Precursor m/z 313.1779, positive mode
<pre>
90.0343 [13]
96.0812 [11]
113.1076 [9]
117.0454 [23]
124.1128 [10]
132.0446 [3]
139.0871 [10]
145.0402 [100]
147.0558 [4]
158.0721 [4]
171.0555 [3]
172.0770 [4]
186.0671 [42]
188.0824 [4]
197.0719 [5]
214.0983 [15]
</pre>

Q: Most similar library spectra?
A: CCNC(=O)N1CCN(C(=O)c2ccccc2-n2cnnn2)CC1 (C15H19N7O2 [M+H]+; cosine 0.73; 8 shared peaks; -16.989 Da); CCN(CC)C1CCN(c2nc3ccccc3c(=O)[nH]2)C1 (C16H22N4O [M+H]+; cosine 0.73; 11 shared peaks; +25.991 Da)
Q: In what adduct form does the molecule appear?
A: [M+H]+
Q: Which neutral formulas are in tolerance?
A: C16H20N6O (+2.4 ppm), C12H25FN2O6 (+3.1 ppm), C16H28N2S2 (+3.9 ppm), C18H29ClS (+8.9 ppm), C15H27F3OS (-9.1 ppm); 31 CHNOPSFCl formulas within 10 ppm
Q: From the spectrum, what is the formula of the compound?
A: C16H20N6O
Q: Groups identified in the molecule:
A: amide; tertiary amine; benzene ring; pyrrolidine
Q: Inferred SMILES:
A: O=C(c1ccccc1-n1cnnn1)N1CCC(N2CCCC2)C1
Q: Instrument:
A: Bruker timsTOF Pro 2
Q: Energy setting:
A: 40 eV
Q: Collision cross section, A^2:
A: 165.1
